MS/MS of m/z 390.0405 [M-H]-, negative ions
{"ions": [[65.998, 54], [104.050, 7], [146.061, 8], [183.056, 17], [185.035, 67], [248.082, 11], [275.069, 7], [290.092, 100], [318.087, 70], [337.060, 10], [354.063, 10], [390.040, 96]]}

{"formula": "C18H15Cl2N3O3", "fragments": "318.087 C18H12N3O3-, 290.092 C17H12N3O2-, 183.056 C11H7N2O-", "smiles": "Cc1noc(C)c1-c1cc(Cl)c(Nc2ccccc2C(=O)NO)c(Cl)c1", "instrument": "Orbitrap ID-X, MSn scans merged into one pseudo-MS2", "collision_energy": "stepped or merged NCE 15/20/40/60"}
